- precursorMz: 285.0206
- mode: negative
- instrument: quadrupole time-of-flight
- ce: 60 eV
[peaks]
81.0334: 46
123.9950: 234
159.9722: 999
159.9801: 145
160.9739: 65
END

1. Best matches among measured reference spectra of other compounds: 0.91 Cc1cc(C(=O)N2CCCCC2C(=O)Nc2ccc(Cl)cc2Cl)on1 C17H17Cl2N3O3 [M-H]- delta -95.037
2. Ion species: [M-H]-
3. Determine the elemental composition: C12H12Cl2N2O2
4. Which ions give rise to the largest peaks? 159.9722 C6H4Cl2N-, 123.9950 C6H3ClN-, 81.0334 C5H5O-
5. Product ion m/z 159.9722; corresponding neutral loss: C6H7NO2
6. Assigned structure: O=C1CCCC(C(=O)Nc2ccc(Cl)c(Cl)c2)N1
